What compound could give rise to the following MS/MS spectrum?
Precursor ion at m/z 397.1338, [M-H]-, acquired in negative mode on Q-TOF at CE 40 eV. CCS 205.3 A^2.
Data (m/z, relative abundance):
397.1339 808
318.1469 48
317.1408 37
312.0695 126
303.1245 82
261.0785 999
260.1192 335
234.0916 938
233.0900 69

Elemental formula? C20H22N4O3S. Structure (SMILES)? CC(C)CC(=O)Nc1ccc(Nc2ncnc3ccc(S(C)(=O)=O)cc23)cc1.
